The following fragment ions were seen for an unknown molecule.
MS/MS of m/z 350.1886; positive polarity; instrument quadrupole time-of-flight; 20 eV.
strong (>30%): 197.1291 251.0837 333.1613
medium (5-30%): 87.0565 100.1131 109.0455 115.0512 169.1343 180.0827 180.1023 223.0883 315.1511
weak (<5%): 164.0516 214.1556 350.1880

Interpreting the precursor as [M+H]+ gives M = 350.1886 - 1.0073, i.e. 349.1813 Da.
Q: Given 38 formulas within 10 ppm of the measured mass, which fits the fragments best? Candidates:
C11H24FN9OS +1.3 ppm, 85%
C9H26F2N7O3P +3.0 ppm, 82%
C18H24FN3O3 +3.3 ppm, 83%
Result: C18H24FN3O3 (+3.3 ppm, RDBE 8). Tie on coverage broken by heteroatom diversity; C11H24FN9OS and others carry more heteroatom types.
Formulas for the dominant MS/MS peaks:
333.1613 C18H22FN2O3+, loss of ammonia (H3N)
315.1511 C18H20FN2O2+, loss of H5NO
251.0837 C12H12FN2O3+, loss of C6H13N
223.0883 C11H12FN2O2+, loss of C7H13NO
180.0827 C10H11FNO+, loss of C8H14N2O2
115.0512 C4H7N2O2+, loss of C14H18FNO
100.1131 C6H14N+, loss of C12H11FN2O3
Fragmentation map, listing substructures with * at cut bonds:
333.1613 *C(=O)CC(NC(=O)Cc1cccc(F)c1)C(=O)NC1CCCCC1
251.0837 *C(=O)C(CC(N)=O)NC(=O)Cc1cccc(F)c1
223.0883 *C(CC(N)=O)NC(=O)Cc1cccc(F)c1
180.0827 *CC(*)NC(=O)Cc1cccc(F)c1
Note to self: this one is NC(=O)CC(NC(=O)Cc1cccc(F)c1)C(=O)NC1CCCCC1, C18H24FN3O3.
Alternative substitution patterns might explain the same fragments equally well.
